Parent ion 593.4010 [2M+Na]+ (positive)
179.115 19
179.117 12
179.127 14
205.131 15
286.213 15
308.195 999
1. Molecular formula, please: C14H27N3O3
2. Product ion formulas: 308.195 C14H27N3NaO3+
3. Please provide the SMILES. CCN(CC(=O)O)C1CC(NC(=O)CN(C)C(C)C)C1
4. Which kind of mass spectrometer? Bruker timsTOF Pro 2
5. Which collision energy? 20/40/60 eV combined
6. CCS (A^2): 255.8
